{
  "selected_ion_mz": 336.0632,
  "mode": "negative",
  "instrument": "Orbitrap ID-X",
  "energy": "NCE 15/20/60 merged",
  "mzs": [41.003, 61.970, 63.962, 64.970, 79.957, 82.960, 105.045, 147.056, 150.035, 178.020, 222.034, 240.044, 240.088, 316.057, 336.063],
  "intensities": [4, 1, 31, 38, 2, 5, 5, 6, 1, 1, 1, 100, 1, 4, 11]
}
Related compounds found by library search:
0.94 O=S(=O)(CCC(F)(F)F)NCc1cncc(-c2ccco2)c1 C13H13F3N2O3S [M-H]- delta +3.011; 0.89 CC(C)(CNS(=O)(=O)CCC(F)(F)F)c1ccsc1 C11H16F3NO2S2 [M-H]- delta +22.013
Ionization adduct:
[M-H]-
What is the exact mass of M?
337.0708
Composition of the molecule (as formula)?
C12H14F3N3O3S
Report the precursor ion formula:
C12H13F3N3O3S-
What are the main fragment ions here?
316.057 C12H12F2N3O3S-, 240.044 C9H10N3O3S-, 147.056 C8H7N2O-, 105.045 C6H5N2-, 64.970 HO2S-, 63.962 O2S-
Functional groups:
sulfonamide, furan, pyrazole, trifluoromethyl
Which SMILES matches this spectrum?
Cn1nccc1-c1ccc(CNS(=O)(=O)CCC(F)(F)F)o1
